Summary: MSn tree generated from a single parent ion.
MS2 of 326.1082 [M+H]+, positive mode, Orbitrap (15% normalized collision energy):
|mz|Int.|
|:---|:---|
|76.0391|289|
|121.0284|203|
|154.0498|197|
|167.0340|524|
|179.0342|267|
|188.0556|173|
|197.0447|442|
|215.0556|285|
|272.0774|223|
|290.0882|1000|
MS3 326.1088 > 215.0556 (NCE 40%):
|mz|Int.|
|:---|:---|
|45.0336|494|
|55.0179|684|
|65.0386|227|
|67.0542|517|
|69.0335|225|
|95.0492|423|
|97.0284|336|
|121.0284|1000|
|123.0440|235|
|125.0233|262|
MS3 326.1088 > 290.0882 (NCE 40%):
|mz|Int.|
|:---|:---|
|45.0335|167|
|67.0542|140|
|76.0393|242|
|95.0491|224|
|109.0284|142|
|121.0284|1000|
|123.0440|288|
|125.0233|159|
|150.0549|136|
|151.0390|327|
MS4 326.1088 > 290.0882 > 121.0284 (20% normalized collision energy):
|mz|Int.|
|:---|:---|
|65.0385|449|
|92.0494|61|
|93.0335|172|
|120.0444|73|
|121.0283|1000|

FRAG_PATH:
C11H20NO10+ -(C2H9NO4)-> C9H11O6+
C11H20NO10+ -(H4O2)-> C11H16NO8+
1. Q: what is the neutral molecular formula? C11H19NO10
2. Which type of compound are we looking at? Organic oxygen compounds > Organooxygen compounds > Carbohydrates and carbohydrate conjugates
3. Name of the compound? 3,5-Dideoxy-5-((Hydroxyacetyl)amino)-D-glycero-D-galacto-2-nonulosonic Acid
4. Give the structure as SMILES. C(O)C(O)C(O)C1OC(O)(C(=O)O)CC(O)C1NC(=O)CO
5. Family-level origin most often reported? Hominidae
